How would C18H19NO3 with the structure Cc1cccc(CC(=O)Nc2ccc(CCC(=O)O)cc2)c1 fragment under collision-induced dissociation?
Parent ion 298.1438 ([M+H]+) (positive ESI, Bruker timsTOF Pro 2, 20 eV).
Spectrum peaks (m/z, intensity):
{{105.071, 5%},{106.066, 31%},{148.077, 2%},{166.087, 2%},{238.123, 100%},{252.138, 3%},{280.134, 19%},{298.144, 39%}}
Ion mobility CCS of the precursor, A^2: 175.4
